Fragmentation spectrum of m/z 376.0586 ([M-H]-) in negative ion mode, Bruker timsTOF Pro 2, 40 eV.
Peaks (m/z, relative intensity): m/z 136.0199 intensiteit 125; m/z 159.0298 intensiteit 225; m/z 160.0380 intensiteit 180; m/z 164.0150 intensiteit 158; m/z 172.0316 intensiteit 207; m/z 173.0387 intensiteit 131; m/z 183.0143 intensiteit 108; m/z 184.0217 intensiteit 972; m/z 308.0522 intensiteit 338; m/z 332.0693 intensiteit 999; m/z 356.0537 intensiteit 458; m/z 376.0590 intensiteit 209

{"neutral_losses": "FH (hydrogen fluoride) to 356.0537; CO2 (carbon dioxide) to 332.0693", "formula": "C14H14F3N3O4S", "groups": "carboxylic acid, aniline nitrogen, sulfonamide, benzene ring, pyrazole, trifluoromethyl", "smiles": "Cc1nn(C)c(C)c1S(=O)(=O)Nc1ccc(C(=O)O)c(C(F)(F)F)c1"}
